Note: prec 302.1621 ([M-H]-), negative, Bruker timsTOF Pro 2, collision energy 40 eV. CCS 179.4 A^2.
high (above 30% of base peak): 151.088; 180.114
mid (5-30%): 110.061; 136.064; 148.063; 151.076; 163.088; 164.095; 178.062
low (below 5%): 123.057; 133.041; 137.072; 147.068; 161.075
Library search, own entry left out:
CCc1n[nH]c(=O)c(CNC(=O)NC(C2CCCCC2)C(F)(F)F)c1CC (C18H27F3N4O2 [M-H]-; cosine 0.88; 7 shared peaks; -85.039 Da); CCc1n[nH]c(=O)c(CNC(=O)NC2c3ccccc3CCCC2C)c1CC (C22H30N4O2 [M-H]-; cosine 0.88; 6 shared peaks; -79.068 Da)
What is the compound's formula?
C15H21N5O2
Determine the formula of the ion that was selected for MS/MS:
C15H20N5O2-
Give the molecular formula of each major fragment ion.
180.114 C9H14N3O-, 178.062 C8H8N3O2-, 163.088 C9H11N2O-, 151.088 C8H11N2O-, 110.061 C6H8NO-
Single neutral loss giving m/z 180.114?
C6H6N2O
Compound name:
N-[(5,6-diethyl-3-oxo-2,3-dihydropyridazin-4-yl)methyl]-1,2-diazaspiro[2.4]hept-1-ene-5-carboxamide
Predicted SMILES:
N(Cc1c(CC)c(CC)n[nH]c1=O)C(=O)C1CCC2(C1)N=N2
